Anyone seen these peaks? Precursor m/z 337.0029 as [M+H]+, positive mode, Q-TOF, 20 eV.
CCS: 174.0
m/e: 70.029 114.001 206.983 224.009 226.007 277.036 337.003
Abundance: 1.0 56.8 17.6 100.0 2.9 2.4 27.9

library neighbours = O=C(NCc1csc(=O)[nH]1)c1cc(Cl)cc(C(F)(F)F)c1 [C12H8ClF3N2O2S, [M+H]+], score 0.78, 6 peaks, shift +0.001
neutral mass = 335.9947
candidate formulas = C9H10Cl2N6O2S (-2.0 ppm), C8HF5N8S (-2.6 ppm), C12H8ClF3N2O2S (+2.7 ppm), C12H10F2O5S2 (+5.5 ppm); 119 CHNOPSFCl formulas within 10 ppm
formula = C12H8ClF3N2O2S
smiles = O=C(NCc1csc(=O)[nH]1)c1ccc(C(F)(F)F)cc1Cl
